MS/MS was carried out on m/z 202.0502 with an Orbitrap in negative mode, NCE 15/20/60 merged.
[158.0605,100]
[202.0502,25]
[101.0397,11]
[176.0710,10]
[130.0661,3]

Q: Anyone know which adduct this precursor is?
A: [M-H]-
Q: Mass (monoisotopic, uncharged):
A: 203.0582
Q: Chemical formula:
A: C11H9NO3
Q: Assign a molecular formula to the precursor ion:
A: C11H8NO3-
Q: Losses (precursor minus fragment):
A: CO2 (carbon dioxide) to 158.0605
Q: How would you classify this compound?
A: Organoheterocyclic compounds / Isoquinolines and derivatives
Q: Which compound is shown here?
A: 2-methyl-1-oxo-1,2-dihydroisoquinoline-4-carboxylic acid
Q: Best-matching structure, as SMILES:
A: O=c1c2ccccc2c(C(=O)O)cn1C
